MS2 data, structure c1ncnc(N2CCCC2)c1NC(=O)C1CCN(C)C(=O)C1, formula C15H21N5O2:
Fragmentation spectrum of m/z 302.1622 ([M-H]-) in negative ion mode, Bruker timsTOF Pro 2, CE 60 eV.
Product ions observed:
- 30-100%: 119.035
- 5-30%: 92.024,94.040,108.045,118.041,144.055,161.085,176.083
Ion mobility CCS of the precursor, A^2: 186.0
